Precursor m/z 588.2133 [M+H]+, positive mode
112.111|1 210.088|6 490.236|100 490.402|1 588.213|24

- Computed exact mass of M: 587.2057
- Anyone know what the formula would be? C26H31FN7O6P
- Proposed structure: CCN(CCCOc1ccc2c(Nc3cc(CC(=O)Nc4cccc(F)c4)[nH]n3)ncnc2c1)CCOP(=O)(O)O
- Exam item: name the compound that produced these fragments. Barasertib
- MS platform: Orbitrap ID-X
- Which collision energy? NCE 20%
